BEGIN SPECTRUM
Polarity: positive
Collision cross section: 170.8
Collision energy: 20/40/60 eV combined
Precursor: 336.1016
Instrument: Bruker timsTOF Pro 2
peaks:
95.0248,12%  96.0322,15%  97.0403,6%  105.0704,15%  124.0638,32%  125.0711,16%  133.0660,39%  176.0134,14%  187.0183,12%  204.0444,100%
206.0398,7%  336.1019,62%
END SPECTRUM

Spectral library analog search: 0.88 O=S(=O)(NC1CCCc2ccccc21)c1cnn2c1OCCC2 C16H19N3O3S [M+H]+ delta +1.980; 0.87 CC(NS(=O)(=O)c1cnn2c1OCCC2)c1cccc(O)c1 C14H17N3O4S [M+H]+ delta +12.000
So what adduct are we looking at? [M+H]+
Elemental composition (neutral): C15H17N3O4S
Which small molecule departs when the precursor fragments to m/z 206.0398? C6H10O3
SMILES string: O=S(=O)(NC1CCc2c(O)cccc21)c1cnn2c1OCCC2
